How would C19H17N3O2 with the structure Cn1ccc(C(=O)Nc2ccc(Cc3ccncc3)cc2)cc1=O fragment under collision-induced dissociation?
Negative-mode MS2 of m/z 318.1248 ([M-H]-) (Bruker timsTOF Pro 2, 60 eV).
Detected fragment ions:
Mass      Intensity ion
78.0347   6.1       C5H4N-
80.0509   100.0     C5H6N-
107.0362  2.9       C6H5NO-
108.0453  43.4      C6H6NO-
207.0558  2.9       C13H7N2O-
222.0811  2.3       C14H10N2O-
Collision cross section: 187.6
